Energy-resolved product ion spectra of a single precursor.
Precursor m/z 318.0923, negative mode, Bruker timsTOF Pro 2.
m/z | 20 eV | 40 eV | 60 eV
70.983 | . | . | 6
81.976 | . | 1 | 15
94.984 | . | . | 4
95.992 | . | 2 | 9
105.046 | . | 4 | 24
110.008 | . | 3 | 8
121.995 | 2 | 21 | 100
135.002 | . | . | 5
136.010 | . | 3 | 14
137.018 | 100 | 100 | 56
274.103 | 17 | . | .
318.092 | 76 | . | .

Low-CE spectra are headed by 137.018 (C6H5N2S-); high-CE spectra are headed by 121.995 (C5H2N2S-).
Adduct: [M-H]-
Fragments: 274.103 C14H16N3OS-; 137.018 C6H5N2S-; 136.010 C6H4N2S-; 121.995 C5H2N2S-
Formula: C15H17N3O3S
Smiles: Cc1cn2cc(C(=O)N3CC(C(=O)O)C(C4CC4)C3)sc2n1
